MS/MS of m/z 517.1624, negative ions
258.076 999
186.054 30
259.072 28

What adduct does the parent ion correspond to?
[2M-H]-
MolecularFormula:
C14H13NO4
Write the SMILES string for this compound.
O=C(O)CCc1ccc(NC(=O)c2ccoc2)cc1
Instrument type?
Bruker timsTOF Pro 2
Collision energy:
20 eV
CCS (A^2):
209.5
